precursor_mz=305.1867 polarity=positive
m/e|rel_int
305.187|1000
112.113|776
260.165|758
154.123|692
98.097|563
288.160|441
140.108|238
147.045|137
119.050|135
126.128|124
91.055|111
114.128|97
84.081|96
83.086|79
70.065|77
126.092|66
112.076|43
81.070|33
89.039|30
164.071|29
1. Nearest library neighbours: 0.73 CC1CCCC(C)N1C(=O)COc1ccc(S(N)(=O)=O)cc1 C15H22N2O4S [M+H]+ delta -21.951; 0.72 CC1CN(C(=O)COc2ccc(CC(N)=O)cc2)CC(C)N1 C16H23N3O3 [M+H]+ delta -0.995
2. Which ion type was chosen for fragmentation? [M+H]+
3. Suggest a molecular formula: C17H24N2O3
4. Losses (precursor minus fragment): H3N (ammonia) to 288.160, CH3NO (formamide (or NH3 + CO)) to 260.165
5. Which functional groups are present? amide, benzene ring
6. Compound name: 2-{4-[2-(4-methylazepan-1-yl)-2-oxoethoxy]phenyl}acetamide
7. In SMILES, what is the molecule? CC1CCCN(C(=O)COc2ccc(CC(N)=O)cc2)CC1
8. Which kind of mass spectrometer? Bruker timsTOF Pro 2
9. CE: stepped 20/40/60 eV
10. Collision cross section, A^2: 179.9
